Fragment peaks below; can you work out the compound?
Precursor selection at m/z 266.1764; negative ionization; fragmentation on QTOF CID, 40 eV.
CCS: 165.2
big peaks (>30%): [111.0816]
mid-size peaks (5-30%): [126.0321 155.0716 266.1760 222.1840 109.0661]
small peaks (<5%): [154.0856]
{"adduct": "[M-H]-", "neutral_mass": "267.1834", "precursor_ion": "C15H24NO3-", "fragments": "222.1840 C14H24NO-, 155.0716 C8H11O3-, 126.0321 C6H6O3-, 111.0816 C7H11O-, 109.0661 C7H9O-", "neutral_losses": "CO2 (carbon dioxide) to 222.1840", "formula": "C15H25NO3", "rdbe": "4", "groups": "carboxylic acid, amide, pyrrolidine", "name": "2,2-diethyl-4-{octahydrocyclopenta[b]pyrrol-1-yl}-4-oxobutanoic acid", "smiles": "CCC(CC)(CC(=O)N1CCC2CCCC21)C(=O)O"}
